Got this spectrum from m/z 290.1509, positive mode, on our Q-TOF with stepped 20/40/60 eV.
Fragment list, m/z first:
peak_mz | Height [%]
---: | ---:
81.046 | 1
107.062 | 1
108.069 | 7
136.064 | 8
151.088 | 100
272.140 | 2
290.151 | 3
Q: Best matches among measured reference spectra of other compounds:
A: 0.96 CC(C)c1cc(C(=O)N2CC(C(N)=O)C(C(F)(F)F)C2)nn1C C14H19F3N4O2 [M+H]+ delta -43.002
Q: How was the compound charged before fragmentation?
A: [M+H]+
Q: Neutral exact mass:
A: 289.1426
Q: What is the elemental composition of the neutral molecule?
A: C15H19N3O3
Q: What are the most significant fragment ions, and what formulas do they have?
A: 151.088 C8H11N2O+; 136.064 C7H8N2O+; 108.069 C6H8N2+
Q: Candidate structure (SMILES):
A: c1(C(=O)Nc2cc(OC)ccc2O)cc(C(C)C)n(C)n1
